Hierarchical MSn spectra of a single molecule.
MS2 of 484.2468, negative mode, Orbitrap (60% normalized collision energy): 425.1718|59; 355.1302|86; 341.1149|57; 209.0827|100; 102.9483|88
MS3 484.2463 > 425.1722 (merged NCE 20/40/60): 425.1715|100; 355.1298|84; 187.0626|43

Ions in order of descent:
C27H30N7O2- -(C3H9N)-> C24H21N6O2-
Which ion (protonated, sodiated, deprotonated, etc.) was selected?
[M-H]-
What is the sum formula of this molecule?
C27H31N7O2
So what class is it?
Benzene and substituted derivatives / Anilides
Compound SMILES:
C=CC(=O)Nc1cc(Nc2nccc(-c3c[nH]c4ccccc34)n2)c(OC)cc1N(C)CCN(C)C
